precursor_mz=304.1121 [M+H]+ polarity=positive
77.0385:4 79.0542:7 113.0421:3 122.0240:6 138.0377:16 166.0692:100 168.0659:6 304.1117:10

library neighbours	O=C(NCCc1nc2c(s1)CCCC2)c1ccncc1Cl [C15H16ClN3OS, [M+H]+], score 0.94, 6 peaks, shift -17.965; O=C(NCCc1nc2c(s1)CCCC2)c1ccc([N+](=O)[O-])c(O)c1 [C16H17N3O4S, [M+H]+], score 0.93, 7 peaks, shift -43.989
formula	C15H17N3O2S
smiles	CC(NC(=O)c1ccc(O)nc1)c1nc2c(s1)CCCC2
name	6-hydroxy-N-[1-(4,5,6,7-tetrahydro-1,3-benzothiazol-2-yl)ethyl]pyridine-3-carboxamide
instrument	Bruker timsTOF Pro 2
collision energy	stepped 20/40/60 eV
ccs	172.4
